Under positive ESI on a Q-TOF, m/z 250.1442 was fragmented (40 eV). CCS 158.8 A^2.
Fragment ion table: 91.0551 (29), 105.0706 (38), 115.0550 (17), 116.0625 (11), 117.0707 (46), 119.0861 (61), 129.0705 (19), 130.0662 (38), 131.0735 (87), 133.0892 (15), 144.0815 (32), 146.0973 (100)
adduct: [M+H]+
formula: C14H19NO3
smiles: Cc1ccccc1C1CN(CC(=O)O)C(C)CO1
